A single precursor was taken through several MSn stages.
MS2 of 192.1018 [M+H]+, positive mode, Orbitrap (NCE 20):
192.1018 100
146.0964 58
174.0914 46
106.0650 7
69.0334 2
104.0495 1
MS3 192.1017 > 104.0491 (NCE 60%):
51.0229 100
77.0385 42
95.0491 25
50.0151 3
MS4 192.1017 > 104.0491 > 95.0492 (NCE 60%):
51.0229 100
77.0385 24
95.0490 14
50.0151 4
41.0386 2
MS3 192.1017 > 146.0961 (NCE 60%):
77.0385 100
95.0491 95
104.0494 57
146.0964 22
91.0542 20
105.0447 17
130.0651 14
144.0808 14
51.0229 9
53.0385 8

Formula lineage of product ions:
C11H14NO2+ -(C4H8O2)-> C7H6N+
C11H14NO2+ -(CH2O2)-> C10H12N+
Formula	C11H13NO2
Smiles	O=C(O)C1CCN(c2ccccc2)C1
